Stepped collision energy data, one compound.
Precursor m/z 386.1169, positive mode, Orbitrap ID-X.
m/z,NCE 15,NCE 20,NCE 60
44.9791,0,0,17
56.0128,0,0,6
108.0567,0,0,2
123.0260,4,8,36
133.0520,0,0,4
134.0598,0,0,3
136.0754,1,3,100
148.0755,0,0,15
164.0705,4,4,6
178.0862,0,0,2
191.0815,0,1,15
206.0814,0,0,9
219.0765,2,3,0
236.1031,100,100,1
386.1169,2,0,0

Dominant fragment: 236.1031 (C11H14N3O3+) at low energy, 136.0754 (C8H10NO+) at high energy.
Q: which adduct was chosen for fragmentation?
[M+H]+
Which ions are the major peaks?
236.1031 C11H14N3O3+; 191.0815 C10H11N2O2+; 148.0755 C9H10NO+; 136.0754 C8H10NO+; 123.0260 C7H7S+; 44.9791 CHS+
What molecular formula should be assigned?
C19H19N3O4S
SMILES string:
C1(=O)CN(c2cccc(OC)c2)C(=O)CN1NC(=O)CSc1ccccc1
Known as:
N-[4-(3-methoxyphenyl)-2,5-dioxo-1-piperazinyl]-2-(phenylsulfanyl)acetamide
